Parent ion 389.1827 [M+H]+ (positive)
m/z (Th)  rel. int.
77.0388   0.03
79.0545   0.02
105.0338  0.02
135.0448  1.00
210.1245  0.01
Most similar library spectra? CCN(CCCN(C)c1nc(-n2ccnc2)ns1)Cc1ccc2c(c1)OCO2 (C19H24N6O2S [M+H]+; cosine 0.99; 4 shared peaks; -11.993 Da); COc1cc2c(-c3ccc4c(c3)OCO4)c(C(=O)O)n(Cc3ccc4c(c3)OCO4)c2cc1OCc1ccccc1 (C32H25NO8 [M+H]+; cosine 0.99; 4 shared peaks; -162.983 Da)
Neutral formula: C19H24N4O5
Deduce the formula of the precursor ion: C19H25N4O5+
Major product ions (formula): 135.0448 C8H7O2+
Motif-indicating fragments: 135.0448 = methylenedioxybenzyl or methoxybenzoyl; 77.0388 = phenyl
Give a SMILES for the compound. CCn1c(C2OCCC2C)nn(CC(=O)NCc2ccc3c(c2)OCO3)c1=O
Which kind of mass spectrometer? Bruker timsTOF Pro 2
CE: 40 eV
CCS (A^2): 199.0
